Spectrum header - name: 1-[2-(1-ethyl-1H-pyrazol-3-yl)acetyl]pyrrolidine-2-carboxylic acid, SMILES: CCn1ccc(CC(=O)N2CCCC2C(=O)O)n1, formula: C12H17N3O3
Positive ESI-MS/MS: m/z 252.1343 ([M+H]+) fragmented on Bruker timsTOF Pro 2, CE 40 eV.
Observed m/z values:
strong (>30%): 81.045 [C4H5N2+] 109.077 [C6H9N2+]
medium (5-30%): 70.066 [C4H8N+] 116.071 [C5H10NO2+] 137.071 [C7H9N2O+]
CCS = 156.7
